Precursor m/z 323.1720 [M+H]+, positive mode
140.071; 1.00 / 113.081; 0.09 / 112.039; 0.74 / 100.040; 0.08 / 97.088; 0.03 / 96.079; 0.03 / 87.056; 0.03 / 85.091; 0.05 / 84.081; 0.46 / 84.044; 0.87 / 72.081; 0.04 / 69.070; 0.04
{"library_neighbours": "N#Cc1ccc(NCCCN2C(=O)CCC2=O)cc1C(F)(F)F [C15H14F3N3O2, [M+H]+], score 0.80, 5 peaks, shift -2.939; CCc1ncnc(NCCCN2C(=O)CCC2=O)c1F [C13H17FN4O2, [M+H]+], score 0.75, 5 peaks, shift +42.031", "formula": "C15H22N4O4", "fragments": "140.071 C7H10NO2+; 112.039 C5H6NO2+; 84.044 C4H6NO+", "smiles": "O=C1CN(C(=O)NCCCN2C(=O)CCC2=O)CN1CC1CC1", "instrument": "Bruker timsTOF Pro 2", "collision_energy": "60 eV", "ccs": "183.2"}
